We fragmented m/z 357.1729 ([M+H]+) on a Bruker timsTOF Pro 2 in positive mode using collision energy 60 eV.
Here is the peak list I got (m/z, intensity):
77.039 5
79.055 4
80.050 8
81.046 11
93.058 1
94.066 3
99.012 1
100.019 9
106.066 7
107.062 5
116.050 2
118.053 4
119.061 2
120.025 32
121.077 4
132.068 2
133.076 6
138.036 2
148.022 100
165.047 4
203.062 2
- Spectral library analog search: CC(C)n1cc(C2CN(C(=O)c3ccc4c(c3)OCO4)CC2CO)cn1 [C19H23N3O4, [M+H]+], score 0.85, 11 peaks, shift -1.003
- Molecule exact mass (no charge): 356.1649
- Write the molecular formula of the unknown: C19H21FN4O2
- What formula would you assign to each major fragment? 165.047 C8H6FN2O+, 133.076 C8H9N2+, 120.025 C7H3FN+, 106.066 C7H8N+
- Best-matching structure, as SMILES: CC(C)n1cc(C2CN(C(=O)c3cccc(F)c3C#N)CC2CO)cn1
